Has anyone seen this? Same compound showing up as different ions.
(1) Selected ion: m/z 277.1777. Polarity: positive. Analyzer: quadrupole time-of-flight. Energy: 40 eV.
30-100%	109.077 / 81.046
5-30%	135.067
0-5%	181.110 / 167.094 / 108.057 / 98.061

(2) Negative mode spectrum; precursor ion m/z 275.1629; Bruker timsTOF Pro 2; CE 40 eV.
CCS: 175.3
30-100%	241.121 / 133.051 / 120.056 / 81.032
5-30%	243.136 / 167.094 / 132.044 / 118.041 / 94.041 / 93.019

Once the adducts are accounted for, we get 276.1704 from 277.1777 as [M+H]+, 276.1702 from 275.1629 as [M-H]-.
Candidate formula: C13H20N6O. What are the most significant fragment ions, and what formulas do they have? from the [M-H]- precursor, 241.121 C12H13N6-, 133.051 C6H5N4-, 120.056 C6H6N3-, 94.041 C4H4N3-, 81.032 C5H5O-. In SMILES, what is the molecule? CCn1nccc1CN1CC(OC)CC1c1ncn[nH]1. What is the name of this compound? 5-[(2S,4R)-1-[(1-ethyl-1H-pyrazol-5-yl)methyl]-4-methoxypyrrolidin-2-yl]-1H-1,2,4-triazole.
